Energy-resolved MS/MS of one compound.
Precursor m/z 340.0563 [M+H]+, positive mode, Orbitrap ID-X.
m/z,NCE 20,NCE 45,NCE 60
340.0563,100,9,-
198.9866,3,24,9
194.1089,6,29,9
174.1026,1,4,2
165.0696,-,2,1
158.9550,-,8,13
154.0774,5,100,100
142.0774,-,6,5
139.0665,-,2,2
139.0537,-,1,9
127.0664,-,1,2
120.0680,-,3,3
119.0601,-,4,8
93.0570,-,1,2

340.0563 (C13H16BrFN5+) rules the low-energy spectrum, and 154.0774 (C7H9FN3+) rules the high-energy one.
1. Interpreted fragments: 198.9866 C7H8BrN2+, 194.1089 C10H13FN3+, 158.9550 C4H4BrN2+, 154.0774 C7H9FN3+
2. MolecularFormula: C13H15BrFN5
3. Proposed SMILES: CCc1ncnc(N2CC(Cn3cc(Br)cn3)C2)c1F
